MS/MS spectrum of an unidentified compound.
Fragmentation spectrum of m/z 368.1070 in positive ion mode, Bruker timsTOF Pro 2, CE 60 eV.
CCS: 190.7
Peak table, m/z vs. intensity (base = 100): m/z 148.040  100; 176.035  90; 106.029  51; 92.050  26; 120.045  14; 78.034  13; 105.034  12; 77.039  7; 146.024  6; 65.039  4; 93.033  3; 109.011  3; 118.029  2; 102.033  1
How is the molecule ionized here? [M+H]+. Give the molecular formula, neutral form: C19H17N3O3S. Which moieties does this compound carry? amide, lactam, benzene ring, thiazole. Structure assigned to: N-[3-(1,3-benzothiazol-2-yl)propyl]-3-oxo-3,4-dihydro-2H-1,4-benzoxazine-6-carboxamide. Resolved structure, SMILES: O=C1COc2ccc(C(=O)NCCCc3nc4ccccc4s3)cc2N1.
